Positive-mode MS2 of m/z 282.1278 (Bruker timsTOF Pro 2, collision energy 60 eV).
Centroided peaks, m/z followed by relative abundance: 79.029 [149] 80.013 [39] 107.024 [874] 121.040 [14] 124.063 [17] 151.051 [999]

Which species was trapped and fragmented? [M+H]+
Which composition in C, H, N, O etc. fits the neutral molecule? C13H19N3O2S
Structural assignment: CSCC1CCCN1C(=O)c1cn2c(n1)COCC2
